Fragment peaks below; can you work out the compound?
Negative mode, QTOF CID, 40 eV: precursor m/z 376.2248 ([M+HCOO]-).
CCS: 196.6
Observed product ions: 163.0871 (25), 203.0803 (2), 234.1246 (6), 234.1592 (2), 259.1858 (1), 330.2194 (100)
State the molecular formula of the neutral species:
C19H29N3O2
Annotated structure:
CCNC(=O)c1cccc(NC(=O)CN(C)C2CCC(C)CC2)c1
